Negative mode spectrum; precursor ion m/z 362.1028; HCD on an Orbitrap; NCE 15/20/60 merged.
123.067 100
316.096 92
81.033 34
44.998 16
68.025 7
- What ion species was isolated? [M+HCOO]-
- Candidate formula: C15H16ClN5O
- Observed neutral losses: CH2O2 (formic acid from the adduct) to 316.096
- Total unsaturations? 10
- Identify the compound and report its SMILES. O=C(NC1CCc2c(Cl)cccc21)N1CCn2cnnc2C1
